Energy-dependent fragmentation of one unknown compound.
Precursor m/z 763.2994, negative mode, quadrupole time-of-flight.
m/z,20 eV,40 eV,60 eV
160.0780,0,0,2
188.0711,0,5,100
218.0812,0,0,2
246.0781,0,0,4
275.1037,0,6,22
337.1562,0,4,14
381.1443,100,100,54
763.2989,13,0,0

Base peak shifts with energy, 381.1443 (C21H21N2O5-) first, then 188.0711 (C11H10NO2-) at the top of the ramp.
{"adduct": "[2M-H]-", "fragments": "381.1443 C21H21N2O5-; 337.1562 C20H21N2O3-; 275.1037 C14H15N2O4-; 188.0711 C11H10NO2-", "formula": "C21H22N2O5", "smiles": "C1C(=O)N(Cc2ccc(OC)cc2)CC1C(=O)NCc1cccc(C(=O)O)c1"}
